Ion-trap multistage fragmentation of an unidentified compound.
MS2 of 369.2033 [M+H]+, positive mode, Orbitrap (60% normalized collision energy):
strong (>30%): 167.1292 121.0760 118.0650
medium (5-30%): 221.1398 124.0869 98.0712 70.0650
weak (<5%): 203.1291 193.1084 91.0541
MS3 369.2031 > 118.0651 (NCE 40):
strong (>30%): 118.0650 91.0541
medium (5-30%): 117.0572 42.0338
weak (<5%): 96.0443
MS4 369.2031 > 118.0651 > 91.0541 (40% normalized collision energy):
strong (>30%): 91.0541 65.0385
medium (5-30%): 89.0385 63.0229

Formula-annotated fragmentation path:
C19H25N6O2+ -(C11H17N5O2)-> C8H8N+ -(CHN)-> C7H7+
Q: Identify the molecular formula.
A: C19H24N6O2
Q: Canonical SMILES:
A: c1cn(C)c(N2CCN(C(=O)C3CC(=O)N(C)C3c3cccnc3)CC2)n1
